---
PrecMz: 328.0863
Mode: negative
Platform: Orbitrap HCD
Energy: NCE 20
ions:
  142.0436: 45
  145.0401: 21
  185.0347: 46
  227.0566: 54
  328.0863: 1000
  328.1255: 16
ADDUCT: [M-H]-
FORMULA: C15H15N5O2S
PRECURSOR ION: C15H14N5O2S-
SMILES: CCCc1nnc(NC(=O)Cn2cnc3ccccc3c2=O)s1
